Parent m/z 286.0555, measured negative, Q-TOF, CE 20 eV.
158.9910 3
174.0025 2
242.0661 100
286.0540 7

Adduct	[M-H]-
Neutral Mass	287.0628
Formula	C12H14FNO4S
Fragments	242.0661 C11H13FNO2S-
Smiles	C1CCC(C(=O)O)CN1S(=O)(=O)c1ccc(F)cc1
